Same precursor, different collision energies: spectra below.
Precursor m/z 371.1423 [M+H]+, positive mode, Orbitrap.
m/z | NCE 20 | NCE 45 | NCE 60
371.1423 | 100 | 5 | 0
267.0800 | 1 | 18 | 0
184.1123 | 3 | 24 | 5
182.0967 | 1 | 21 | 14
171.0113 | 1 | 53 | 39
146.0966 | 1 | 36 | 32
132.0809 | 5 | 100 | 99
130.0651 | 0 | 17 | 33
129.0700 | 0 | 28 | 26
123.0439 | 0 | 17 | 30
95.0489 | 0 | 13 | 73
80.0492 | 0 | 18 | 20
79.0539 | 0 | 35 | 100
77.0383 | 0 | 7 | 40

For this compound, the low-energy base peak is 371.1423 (C20H23N2O3S+) and the high-energy base peak is 79.0539 (C6H7+).
1. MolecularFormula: C20H22N2O3S
2. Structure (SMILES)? COc1ccccc1S(=O)(=O)NCC#CCN1CCc2ccccc2C1
